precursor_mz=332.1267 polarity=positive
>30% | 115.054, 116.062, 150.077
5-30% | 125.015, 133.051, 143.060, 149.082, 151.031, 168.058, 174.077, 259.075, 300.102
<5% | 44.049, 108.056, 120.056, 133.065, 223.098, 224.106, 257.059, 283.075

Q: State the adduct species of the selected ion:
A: [M+H]+
Q: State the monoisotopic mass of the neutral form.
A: 331.1200
Q: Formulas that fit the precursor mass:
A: C8H22ClN7O3S (+0.3 ppm), C16H17F4NO2 (-0.4 ppm), C16H18ClN5O (-1.7 ppm), C9H17F4N7S (-2.4 ppm); 31 CHNOPSFCl formulas within 5 ppm
Q: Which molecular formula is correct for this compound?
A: C16H18ClN5O
Q: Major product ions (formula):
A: 300.102 C15H15ClN5+; 151.031 C9H8Cl+; 150.077 C6H8N5+; 116.062 C9H8+; 115.054 C9H7+
Q: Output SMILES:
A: COC(C)(CNc1ncnc2c1cnn2C)c1cccc(Cl)c1
Q: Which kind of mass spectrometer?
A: Orbitrap ID-X
Q: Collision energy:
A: NCE 60
